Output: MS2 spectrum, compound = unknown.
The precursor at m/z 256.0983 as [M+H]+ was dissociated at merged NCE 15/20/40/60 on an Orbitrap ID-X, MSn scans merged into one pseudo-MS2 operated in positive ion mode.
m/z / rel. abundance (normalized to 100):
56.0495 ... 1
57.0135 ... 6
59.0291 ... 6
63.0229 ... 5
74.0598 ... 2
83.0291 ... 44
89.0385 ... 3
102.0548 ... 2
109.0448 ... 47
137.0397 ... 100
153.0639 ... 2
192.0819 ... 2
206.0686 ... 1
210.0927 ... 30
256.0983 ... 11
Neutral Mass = 255.0907
Precursor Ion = C12H15FNO4+
Fragments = 210.0927 C11H13FNO2+; 137.0397 C8H6FO+; 109.0448 C7H6F+; 89.0385 C7H5+
Neutral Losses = CH2O2 (formic acid (or H2O + CO)) to 210.0927
Diagnostic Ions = 109.0448 = fluorobenzyl
Formula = C12H14FNO4
Rdbe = 6
Groups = carboxylic acid; amide; alcohol; benzene ring; aryl fluoride
Smiles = OC(=O)C(C)(O)CNC(=O)c1cc(C)ccc1F
